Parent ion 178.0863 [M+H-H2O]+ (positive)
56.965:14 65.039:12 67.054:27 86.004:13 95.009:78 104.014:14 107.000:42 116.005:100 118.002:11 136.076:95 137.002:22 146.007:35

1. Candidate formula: C10H13NO3
2. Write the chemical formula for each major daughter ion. 136.076 C8H10NO+; 107.000 C5HNO2+; 67.054 C5H7+; 65.039 C5H5+
3. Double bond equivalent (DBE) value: 5
4. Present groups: carboxylic acid
5. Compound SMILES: c12oc(C)nc1C(CC(=O)O)CCC2
6. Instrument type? Orbitrap ID-X
7. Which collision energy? NCE 15/20/60 merged
